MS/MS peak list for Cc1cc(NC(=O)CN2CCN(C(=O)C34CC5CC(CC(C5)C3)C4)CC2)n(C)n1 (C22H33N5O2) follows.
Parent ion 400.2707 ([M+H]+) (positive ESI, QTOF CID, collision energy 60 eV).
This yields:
77.0392 / 20, 79.0548 / 45, 93.0705 / 88, 107.0859 / 74, 135.1176 / 1000
Ion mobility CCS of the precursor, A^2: 201.0
